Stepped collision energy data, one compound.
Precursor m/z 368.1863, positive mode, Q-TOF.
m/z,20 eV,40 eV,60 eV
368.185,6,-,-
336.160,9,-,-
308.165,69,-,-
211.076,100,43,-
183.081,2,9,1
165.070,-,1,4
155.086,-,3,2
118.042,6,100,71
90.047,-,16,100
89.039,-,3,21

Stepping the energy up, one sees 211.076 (C14H11O2+) lose its lead to 90.047 (C7H6+).
By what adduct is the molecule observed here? [M+H]+
Formula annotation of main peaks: 308.165 C20H22NO2+, 211.076 C14H11O2+, 118.042 C8H6O+, 90.047 C7H6+, 89.039 C7H5+
Give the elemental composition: C22H25NO4
Common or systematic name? methyl 1-[4-(phenoxymethyl)benzamido]cyclohexane-1-carboxylate
Candidate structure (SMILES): COC(=O)C1(NC(=O)c2ccc(COc3ccccc3)cc2)CCCCC1
